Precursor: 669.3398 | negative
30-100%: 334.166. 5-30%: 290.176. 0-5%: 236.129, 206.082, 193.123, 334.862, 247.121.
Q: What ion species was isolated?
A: [2M-H]-
Q: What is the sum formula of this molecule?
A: C18H25NO5
Q: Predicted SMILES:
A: CCCOc1ccc(C(=O)N2CCC(C(=O)O)C2)cc1OCCC
Q: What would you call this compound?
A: 1-(3,4-dipropoxybenzoyl)pyrrolidine-3-carboxylic acid
Q: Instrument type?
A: Bruker timsTOF Pro 2
Q: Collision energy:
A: stepped 20/40/60 eV
Q: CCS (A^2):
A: 254.0
